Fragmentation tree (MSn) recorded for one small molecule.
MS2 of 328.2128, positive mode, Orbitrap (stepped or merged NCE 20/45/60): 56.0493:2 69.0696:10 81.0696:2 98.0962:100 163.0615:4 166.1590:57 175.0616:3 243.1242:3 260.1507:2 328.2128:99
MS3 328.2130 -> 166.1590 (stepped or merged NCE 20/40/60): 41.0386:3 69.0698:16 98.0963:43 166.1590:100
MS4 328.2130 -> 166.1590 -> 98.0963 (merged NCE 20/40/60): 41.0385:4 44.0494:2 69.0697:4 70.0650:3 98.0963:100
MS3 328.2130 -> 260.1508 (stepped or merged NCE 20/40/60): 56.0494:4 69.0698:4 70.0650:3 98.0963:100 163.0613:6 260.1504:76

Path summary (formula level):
C18H26N5O+ -(C7H6N4O)-> C11H20N+ -(C5H8)-> C6H12N+
C18H26N5O+ -(C5H8)-> C13H18N5O+
1. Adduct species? [M+H]+
2. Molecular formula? C18H25N5O
3. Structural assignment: O=c1ccc(-n2cccn2)nn1CC1CCN(C2CCCC2)CC1
4. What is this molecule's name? 2-[(1-cyclopentylpiperidin-4-yl)methyl]-6-(1H-pyrazol-1-yl)-2,3-dihydropyridazin-3-one
